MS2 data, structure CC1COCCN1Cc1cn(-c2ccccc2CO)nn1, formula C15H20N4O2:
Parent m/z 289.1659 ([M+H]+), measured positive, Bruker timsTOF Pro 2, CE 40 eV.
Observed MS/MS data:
77.039|0.06 = C6H5+, 91.055|0.05 = C7H7+, 103.055|0.14, 106.066|0.05, 114.092|0.19 = C6H12NO+,
115.055|0.09, 117.058|0.11, 118.066|0.04, 128.050|0.04, 130.066|1.00,
132.081|0.04, 136.076|0.05, 142.066|0.09, 143.073|0.05, 144.081|0.06
CCS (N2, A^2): 169.7
